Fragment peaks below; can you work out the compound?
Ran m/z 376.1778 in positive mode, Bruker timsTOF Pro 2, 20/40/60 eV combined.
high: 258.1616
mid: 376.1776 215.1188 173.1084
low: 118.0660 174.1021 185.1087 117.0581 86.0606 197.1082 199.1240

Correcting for [M+H]+, the parent compound comes out at 376.1778 - 1.0073 = 375.1705 Da.
Formula: C21H21N5O2, +2.7 ppm, RDBE 14 (one of 72 candidates at 10 ppm).
Fragment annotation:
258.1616 C15H20N3O+, loss of C6H2N2O
215.1188 C13H15N2O+, loss of C8H7N3O
173.1084 C11H13N2+, loss of C10H9N3O2
Annotation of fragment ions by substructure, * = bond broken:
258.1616 *N1CCOCC1c1c(C)nn(-c2ccccc2)c1C
215.1188 *OCC(*)c1c(C)nn(-c2ccccc2)c1C
173.1084 *c1c(C)nn(-c2ccccc2)c1C
Output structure Cc1nn(-c2ccccc2)c(C)c1C1COCCN1C(=O)c1ccc(C#N)[nH]1, formula C21H21N5O2.
Without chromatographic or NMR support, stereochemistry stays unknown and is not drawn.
